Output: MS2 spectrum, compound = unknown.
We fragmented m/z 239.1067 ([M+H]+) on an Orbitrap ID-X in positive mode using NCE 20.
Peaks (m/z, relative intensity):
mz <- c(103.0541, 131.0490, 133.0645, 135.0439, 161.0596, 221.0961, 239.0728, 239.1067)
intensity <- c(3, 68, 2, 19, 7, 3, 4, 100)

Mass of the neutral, [M+H]+ basis: 239.1067 - 1.0073 = 238.0994 Da
A 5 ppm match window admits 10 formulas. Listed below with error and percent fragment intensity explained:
C16H14O2 +0.2 ppm, 100%
C7H16FN4O2P -0.3 ppm, 100%
C6H12F2N6O2 +1.9 ppm, 100%
Candidate C16H14O2 preferred (+0.2 ppm, RDBE 10); candidates such as C6H12F2N6O2 achieve the same coverage only with more heteroatom kinds.
Fragment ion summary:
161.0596 C10H9O2+, loss of benzene (C6H6)
135.0439 C8H7O2+, loss of C8H8; methylenedioxybenzyl or methoxybenzoyl
131.0490 C9H7O+, loss of C7H8O
103.0541 C8H7+, loss of C8H8O2
Substructures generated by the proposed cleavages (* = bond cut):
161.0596 *C=CC(=O)c1ccc(OC)cc1
135.0439 *C(=O)c1ccc(OC)cc1
131.0490 *C(=O)C=Cc1ccccc1
103.0541 *C=Cc1ccccc1
Identification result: 4'-Methoxychalcone (C16H14O2) with SMILES COc1ccc(C(=O)C=Cc2ccccc2)cc1.
